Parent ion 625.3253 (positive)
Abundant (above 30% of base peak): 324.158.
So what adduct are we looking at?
[2M+Na]+
From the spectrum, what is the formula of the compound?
C18H23NO3
Which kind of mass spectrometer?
Bruker timsTOF Pro 2
Collision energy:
40 eV
Collision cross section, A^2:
265.8
